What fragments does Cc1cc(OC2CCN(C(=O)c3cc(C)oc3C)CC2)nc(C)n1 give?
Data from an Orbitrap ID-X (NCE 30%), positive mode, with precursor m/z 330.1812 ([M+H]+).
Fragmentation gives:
110.0596 5 C6H8NO+
111.0912 2 C6H11N2+
123.0436 100 C7H7O2+
125.0705 26 C6H9N2O+
206.1173 21 C12H16NO2+
220.0967 37 C12H14NO3+
330.1789 7 C18H24N3O3+
